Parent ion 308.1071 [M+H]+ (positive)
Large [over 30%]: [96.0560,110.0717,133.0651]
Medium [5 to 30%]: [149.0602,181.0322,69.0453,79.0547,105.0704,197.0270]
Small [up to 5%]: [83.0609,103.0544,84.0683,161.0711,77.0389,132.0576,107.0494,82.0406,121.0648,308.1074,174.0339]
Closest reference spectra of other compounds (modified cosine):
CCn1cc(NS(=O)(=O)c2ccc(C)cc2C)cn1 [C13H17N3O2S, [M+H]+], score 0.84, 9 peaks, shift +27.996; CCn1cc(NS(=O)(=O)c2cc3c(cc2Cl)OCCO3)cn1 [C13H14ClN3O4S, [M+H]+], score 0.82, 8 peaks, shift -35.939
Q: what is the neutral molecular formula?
C14H17N3O3S
PRECURSOR_FORMULA:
C14H18N3O3S+
Identify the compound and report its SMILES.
CCn1cc(NS(=O)(=O)c2ccc3c(c2)CC(C)O3)cn1
Instrument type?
Bruker timsTOF Pro 2
Which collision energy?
40 eV
Collision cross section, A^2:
178.8
